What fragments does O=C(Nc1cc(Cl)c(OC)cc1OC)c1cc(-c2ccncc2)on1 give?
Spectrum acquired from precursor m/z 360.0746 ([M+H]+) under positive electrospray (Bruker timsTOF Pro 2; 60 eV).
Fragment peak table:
79.043 73
80.050 28
92.050 30
108.045 11
118.053 14
119.061 97
120.046 21
147.056 100
Collision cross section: 200.1
